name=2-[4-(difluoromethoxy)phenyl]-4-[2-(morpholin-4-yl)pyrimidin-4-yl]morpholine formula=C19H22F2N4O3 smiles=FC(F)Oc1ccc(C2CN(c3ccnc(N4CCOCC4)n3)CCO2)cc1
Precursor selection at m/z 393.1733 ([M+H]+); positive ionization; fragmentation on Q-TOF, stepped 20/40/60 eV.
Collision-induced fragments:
strong (>30%): 393.174 [C19H23F2N4O3+]
medium (5-30%): 322.136 278.110 [C14H14F2N3O+] 207.125 [C10H15N4O+] 163.098
weak (<5%): 349.147 [C17H19F2N4O2+] 317.121 [C16H15F2N4O+] 303.105 [C15H13F2N4O+] 211.109 210.103 [C13H12N3+] 136.085 [C7H10N3+] 135.070 120.056 [C6H6N3+] 93.045
CCS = 192.7
